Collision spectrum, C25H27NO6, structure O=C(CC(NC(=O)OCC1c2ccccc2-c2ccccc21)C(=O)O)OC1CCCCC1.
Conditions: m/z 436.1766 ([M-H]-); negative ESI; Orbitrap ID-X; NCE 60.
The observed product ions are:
MZ:96.992 relInt:100
MZ:71.013 relInt:31
MZ:97.065 relInt:25
MZ:114.019 relInt:15
MZ:197.080 relInt:14
MZ:99.081 relInt:11
MZ:41.998 relInt:7
MZ:125.096 relInt:5
